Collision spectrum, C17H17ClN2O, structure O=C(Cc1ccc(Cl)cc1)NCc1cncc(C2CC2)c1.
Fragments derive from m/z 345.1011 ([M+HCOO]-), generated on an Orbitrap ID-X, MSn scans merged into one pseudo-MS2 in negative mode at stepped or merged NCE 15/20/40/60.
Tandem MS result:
         m/z       height          ion
      44.998         1000
     125.016          262      C7H6Cl-
     299.094          142 C17H16ClN2O-
